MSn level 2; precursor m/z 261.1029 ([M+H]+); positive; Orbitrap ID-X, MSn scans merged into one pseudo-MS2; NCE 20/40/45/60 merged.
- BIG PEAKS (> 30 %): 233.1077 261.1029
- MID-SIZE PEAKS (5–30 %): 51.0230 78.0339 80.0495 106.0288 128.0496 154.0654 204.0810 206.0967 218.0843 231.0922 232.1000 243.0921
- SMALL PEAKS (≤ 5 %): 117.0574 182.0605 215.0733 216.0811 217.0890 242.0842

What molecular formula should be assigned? C17H12N2O. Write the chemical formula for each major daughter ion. 243.0921 C17H11N2+, 233.1077 C16H13N2+, 232.1000 C16H12N2+, 231.0922 C16H11N2+, 154.0654 C11H8N+, 106.0288 C6H4NO+, 80.0495 C5H6N+, 78.0339 C5H4N+. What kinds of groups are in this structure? ketone; benzene ring; pyridine. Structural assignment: n1ccc(C(=O)C=Cc2ccc3ccccc3n2)cc1.
